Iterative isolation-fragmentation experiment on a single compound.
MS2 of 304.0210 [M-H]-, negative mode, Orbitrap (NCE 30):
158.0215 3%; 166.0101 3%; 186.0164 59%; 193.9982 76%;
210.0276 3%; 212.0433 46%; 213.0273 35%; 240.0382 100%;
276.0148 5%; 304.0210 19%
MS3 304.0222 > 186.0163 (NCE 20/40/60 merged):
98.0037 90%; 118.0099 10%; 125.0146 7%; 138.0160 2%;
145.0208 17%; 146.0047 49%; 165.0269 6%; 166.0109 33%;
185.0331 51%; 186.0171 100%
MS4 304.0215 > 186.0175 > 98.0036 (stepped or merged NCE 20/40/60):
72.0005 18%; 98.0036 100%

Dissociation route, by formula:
C10H6ClF3N5O- -(C2H3ClN4)-> C8H3F3NO-
{"formula": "C10H7ClF3N5O", "smiles": "O=C(Cn1cnnn1)Nc1cc(C(F)(F)F)ccc1Cl", "name": "N-[2-chloro-5-(trifluoromethyl)phenyl]-2-(1H-tetraazol-1-yl)acetamide"}
